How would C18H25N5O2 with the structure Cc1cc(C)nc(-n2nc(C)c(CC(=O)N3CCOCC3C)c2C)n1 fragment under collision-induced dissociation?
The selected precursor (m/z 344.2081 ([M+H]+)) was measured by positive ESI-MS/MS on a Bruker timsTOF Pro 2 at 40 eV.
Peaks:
Abundant, 30-100%	215.130 [C12H15N4+]
Less abundant, 5-30%	174.103 [C10H12N3+], 175.111, 243.125 [C13H15N4O+], 344.209 [C18H26N5O2+]
Low abundance, 0-5%	188.120 [C11H14N3+], 201.114 [C11H13N4+]
Ion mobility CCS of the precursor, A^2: 189.7
